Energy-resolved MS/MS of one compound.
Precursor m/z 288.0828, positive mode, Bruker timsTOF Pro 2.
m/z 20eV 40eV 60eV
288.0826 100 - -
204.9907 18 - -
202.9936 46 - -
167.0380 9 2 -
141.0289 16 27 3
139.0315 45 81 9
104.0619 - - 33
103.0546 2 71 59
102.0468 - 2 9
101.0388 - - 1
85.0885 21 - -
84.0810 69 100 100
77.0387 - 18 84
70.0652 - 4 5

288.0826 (C13H19ClNO2S+) rules the low-energy spectrum, and 84.0810 (C5H10N+) rules the high-energy one.
Question: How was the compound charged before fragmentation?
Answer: [M+H]+
Question: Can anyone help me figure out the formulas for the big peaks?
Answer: 202.9936 C8H8ClO2S+, 139.0315 C8H8Cl+, 104.0619 C8H8+, 103.0546 C8H7+, 85.0885 C5H11N+, 84.0810 C5H10N+, 77.0387 C6H5+
Question: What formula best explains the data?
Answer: C13H18ClNO2S
Question: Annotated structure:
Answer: Cc1cc(S(=O)(=O)N2CCCCC2)c(C)cc1Cl
